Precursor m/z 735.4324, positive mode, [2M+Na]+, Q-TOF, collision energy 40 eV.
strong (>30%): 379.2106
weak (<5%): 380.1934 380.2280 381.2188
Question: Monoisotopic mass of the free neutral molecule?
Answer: 356.2212
Question: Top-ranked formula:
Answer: C20H28N4O2
Question: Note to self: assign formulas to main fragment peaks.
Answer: 379.2106 C20H28N4NaO2+
